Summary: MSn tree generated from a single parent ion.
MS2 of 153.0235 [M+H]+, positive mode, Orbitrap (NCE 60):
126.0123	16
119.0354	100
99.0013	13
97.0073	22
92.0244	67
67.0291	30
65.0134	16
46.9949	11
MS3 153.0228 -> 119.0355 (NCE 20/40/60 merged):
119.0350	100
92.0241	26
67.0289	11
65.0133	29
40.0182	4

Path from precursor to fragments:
C5H5N4S+ -(H2S)-> C5H3N4+
Question: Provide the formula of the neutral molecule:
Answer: C5H4N4S
Question: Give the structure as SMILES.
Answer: Sc1ncnc2nc[nH]c12
Question: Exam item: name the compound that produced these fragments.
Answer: mercaptopurine
